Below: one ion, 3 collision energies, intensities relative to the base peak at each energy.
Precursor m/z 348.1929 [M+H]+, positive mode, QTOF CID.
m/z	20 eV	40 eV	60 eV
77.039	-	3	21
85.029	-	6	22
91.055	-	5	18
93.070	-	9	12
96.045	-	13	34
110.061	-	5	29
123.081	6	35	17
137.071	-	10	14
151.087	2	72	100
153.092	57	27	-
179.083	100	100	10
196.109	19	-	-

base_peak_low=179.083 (C9H11N2O2+); base_peak_high=151.087 (C8H11N2O+)
1. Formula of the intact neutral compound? C18H25N3O4
2. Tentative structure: CCc1ccc(C(COC)NC(=O)CCc2c(C)nc(C)[nH]c2=O)o1
